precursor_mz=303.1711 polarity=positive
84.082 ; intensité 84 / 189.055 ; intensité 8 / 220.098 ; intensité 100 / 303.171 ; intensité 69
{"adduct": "[M+H]+", "formula": "C17H22N2O3", "precursor_ion": "C17H23N2O3+", "fragments": "220.098 C12H14NO3+; 189.055 C11H9O3+; 84.082 C5H10N+", "diagnostic_ions": "84.082 = tetrahydropyridinium (piperidine type)", "smiles": "COc1cccc2c(C)c(C(=O)N(C)C3CCNCC3)oc12", "instrument": "Bruker timsTOF Pro 2", "collision_energy": "20 eV", "ccs": "178.6"}
